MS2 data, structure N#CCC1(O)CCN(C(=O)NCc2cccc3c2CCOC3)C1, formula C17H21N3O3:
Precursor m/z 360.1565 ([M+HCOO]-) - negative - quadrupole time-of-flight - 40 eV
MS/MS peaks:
m/z:82.028, I:7; m/z:84.045, I:45; m/z:110.025, I:100; m/z:126.035, I:5; m/z:130.066, I:8; m/z:133.067, I:5; m/z:160.076, I:49; m/z:188.072, I:25; m/z:203.094, I:4; m/z:222.146, I:6; m/z:245.094, I:16; m/z:273.123, I:27
CCS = 185.3
